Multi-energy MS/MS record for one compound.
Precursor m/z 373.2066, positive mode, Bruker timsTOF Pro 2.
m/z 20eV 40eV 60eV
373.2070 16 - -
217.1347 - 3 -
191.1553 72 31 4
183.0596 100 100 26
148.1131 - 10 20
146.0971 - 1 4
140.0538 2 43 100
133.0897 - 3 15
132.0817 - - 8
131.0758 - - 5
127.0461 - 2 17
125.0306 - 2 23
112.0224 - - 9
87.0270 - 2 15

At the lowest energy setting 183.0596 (C8H11N2OS+) is the base peak; at the highest, 140.0538 (C7H10NS+) is.
Question: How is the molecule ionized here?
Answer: [M+H]+
Question: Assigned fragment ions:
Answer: 191.1553 C12H19N2+; 183.0596 C8H11N2OS+; 148.1131 C10H14N+; 140.0538 C7H10NS+; 133.0897 C9H11N+; 127.0461 C6H9NS+; 125.0306 C6H7NS+
Question: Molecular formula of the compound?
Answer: C20H28N4OS
Question: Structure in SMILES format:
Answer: CCc1cnc(CCNC(=O)N2CCN(c3cccc(C)c3C)CC2)s1
